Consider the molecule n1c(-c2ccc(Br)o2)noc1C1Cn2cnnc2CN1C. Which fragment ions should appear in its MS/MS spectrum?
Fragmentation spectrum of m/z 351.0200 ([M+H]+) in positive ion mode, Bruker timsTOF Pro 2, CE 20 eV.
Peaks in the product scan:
mass/charge	Relative intensity	ion
109.076	8
111.067	6	C4H7N4+
137.083	100	C6H9N4+
165.078	2
192.088	7
240.985	2
351.020	75	C12H12BrN6O2+
CCS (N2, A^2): 171.3
